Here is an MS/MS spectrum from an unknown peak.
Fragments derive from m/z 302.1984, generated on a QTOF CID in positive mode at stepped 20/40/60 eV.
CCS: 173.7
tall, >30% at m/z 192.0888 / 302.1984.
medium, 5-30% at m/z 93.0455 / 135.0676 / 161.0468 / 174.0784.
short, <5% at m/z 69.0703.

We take [M+H]+, so the intact neutral weighs 302.1984 - 1.0073 = 301.1911 Da.
10 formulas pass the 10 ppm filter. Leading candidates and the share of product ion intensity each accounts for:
C14H28N3O2P -2.6 ppm, 100%
C16H23N5O +2.9 ppm, 100%
C15H28ClN3O -3.2 ppm, 92%
C15H27NO5 +7.3 ppm, 92%
Fragment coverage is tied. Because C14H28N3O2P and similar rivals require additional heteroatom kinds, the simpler C16H23N5O is chosen (+2.9 ppm; RDBE 8).
Subformula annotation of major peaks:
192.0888 C8H10N5O+, loss of C8H14
174.0784 C8H8N5+, loss of C8H16O
161.0468 C7H5N4O+, loss of C9H19N
135.0676 C6H7N4+, loss of C10H17NO
69.0703 C5H9+, loss of C11H15N5O
Final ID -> Cc1ccnc2nc(C(=O)N(C)CCC3CCCCC3)nn12 | C16H23N5O
